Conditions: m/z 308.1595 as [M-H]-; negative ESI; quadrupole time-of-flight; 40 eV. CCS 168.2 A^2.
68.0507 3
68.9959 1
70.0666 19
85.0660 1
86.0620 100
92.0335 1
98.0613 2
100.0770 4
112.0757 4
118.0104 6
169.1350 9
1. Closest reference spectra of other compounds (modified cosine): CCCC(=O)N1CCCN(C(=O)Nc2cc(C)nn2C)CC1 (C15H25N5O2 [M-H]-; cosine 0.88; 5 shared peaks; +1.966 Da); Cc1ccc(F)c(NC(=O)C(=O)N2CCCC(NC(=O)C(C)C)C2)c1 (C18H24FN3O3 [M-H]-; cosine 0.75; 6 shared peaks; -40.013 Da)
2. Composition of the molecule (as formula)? C13H22F3N3O2
3. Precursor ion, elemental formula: C13H21F3N3O2-
4. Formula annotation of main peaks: 169.1350 C9H17N2O-, 86.0620 C4H8NO-, 70.0666 C4H8N-
5. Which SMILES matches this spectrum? N1(C(=O)C(C)C)CCCN(C(=O)NC(C)C(F)(F)F)CC1
